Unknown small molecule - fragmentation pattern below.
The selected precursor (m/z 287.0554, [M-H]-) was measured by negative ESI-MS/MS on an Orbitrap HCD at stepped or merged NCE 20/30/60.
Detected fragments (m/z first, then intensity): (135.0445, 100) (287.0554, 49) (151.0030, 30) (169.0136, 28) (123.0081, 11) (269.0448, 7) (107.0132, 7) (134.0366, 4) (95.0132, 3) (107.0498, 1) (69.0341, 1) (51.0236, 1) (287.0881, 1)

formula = C15H12O6
np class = Shikimates and Phenylpropanoids / Flavonoids
groups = ketone; phenol; benzene ring
smiles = c1cc2c(c(O)c1O)OC(c1ccc(O)c(O)c1)CC2=O
name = Isookanin
